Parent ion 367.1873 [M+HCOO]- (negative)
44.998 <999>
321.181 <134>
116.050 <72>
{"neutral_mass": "322.1893", "candidate_formulas": "C17H26N2O4 (-0.5 ppm), C18H27FN2S (+3.7 ppm), C10H23F5N6 (-4.2 ppm); 12 CHNOPSFCl formulas within 5 ppm", "formula": "C17H26N2O4", "neutral_losses": "CH2O2 (formic acid from the adduct) to 321.181", "smiles": "COCC(O)CN(CCO)CC(O)Cn1ccc2ccccc21", "name": "1-[(2-HYDROXY-3-METHOXYPROPYL)(2-HYDROXYETHYL)AMINO]-3-(1H-INDOL-1-YL)PROPAN-2-OL", "instrument": "Orbitrap ID-X", "collision_energy": "NCE 20%"}
